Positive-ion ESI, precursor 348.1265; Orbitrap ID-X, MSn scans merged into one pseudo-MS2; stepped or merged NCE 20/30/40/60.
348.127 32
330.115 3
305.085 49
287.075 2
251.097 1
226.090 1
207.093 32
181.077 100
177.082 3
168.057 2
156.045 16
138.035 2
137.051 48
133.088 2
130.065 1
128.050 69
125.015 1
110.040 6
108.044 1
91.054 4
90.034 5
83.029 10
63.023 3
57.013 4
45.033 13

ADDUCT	[M+H]+
NEUTRAL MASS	347.1205
FORMULA	C19H17N5S
FRAGMENTS	90.034 C6H4N+
NAME	2-({5,6-DIMETHYL-2-PHENYL-[1,2,4]TRIAZOLO[1,5-A]PYRIMIDIN-7-YL}SULFANYL)ANILINE
SMILES	c1cccc(Sc2c(C)c(C)nc3nc(-c4ccccc4)nn23)c1N
